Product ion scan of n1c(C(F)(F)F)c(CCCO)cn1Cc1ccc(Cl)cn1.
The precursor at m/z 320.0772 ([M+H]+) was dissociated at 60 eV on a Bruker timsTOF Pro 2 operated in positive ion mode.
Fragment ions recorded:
mz = [63.024, 72.984, 90.035, 91.042, 99.000, 126.011]
int = [46, 161, 860, 407, 621, 1000]
CCS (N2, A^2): 166.7
